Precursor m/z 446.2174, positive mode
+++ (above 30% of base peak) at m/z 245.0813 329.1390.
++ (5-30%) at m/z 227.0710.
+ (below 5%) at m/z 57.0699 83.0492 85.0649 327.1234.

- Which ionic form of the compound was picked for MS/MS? [M+NH4]+
- Formulas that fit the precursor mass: C24H28O7 (+0.2 ppm), C18H35ClFN2O2PS (+1.5 ppm), C22H28ClF3N2O (-1.5 ppm), C14H30Cl2F4N6 (-2.2 ppm), C17H33FN2O5S2 (+4.9 ppm); 74 CHNOPSFCl formulas within 5 ppm
- Based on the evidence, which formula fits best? C24H28O7
- What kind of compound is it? Coumarins and derivatives / Pyranocoumarins
- Please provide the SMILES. CC(C)=CC(=O)OC1c2c(ccc3ccc(=O)oc23)OC(C)(C)C1OC(=O)CC(C)C
- Record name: [8,8-dimethyl-10-(3-methylbut-2-enoyloxy)-2-oxo-9,10-dihydropyrano[2,3-f]chromen-9-yl] 3-methylbutanoate
- Which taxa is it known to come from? Glehnia littoralis
- Which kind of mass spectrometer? Orbitrap ID-X
- Collision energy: NCE 20
